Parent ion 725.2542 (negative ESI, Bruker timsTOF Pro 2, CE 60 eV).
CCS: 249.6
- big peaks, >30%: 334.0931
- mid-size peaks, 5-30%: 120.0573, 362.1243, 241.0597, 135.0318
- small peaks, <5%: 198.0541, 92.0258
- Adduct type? [2M-H]-
- Suggest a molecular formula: C17H16F3N5O
- Can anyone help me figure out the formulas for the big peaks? 241.0597 C11H8F3N2O-, 135.0318 C5H3N4O-, 120.0573 C6H6N3-
- Translate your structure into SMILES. Cn1c(C(=O)NC2(c3nnc[nH]3)CCC2)cc2cc(C(F)(F)F)ccc21
